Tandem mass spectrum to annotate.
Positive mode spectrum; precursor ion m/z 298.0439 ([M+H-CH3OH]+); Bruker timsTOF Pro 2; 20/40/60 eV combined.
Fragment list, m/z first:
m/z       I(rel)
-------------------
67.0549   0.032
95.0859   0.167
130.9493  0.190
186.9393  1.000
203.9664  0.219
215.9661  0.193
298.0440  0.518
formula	C14H20BrNO3
smiles	COC1(CNC(=O)c2oc(Br)cc2C)CCCCC1
